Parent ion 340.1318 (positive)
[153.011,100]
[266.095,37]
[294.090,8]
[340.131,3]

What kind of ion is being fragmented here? [M+H]+. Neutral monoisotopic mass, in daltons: 339.1237. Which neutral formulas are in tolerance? C13H23FNO6P (-0.5 ppm), C10H21F4N3O3S (+1.6 ppm), C17H22ClNO4 (+2.3 ppm), C12H22ClF4NO3 (+6.2 ppm), C11H21N3O9 (-9.6 ppm); 59 CHNOPSFCl formulas within 10 ppm. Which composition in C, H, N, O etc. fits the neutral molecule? C17H22ClNO4. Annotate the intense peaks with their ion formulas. 294.090 C15H17ClNO3+; 266.095 C14H17ClNO2+; 153.011 C8H6ClO+. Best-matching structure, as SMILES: c1cc(C)cc(Cl)c1C(=O)NC(C(=O)OCC)C1CCOCC1. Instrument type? Bruker timsTOF Pro 2. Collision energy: 20 eV. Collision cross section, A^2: 177.7.
